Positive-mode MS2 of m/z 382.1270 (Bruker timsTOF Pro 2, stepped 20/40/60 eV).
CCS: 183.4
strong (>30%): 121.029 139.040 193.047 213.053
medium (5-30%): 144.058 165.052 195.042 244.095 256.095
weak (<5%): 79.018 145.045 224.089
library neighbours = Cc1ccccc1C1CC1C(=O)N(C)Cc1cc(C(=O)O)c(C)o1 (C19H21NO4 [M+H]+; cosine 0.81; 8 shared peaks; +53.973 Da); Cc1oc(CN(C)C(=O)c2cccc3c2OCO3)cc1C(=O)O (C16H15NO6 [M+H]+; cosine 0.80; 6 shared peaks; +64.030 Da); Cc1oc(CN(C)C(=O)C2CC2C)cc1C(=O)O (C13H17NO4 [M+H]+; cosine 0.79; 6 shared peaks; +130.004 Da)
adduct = [M+H]+
formula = C19H18F3NO4
precursor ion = C19H19F3NO4+
rdbe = 10
smiles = Cc1oc(CN(C)C(=O)C2CC2c2ccccc2C(F)(F)F)cc1C(=O)O
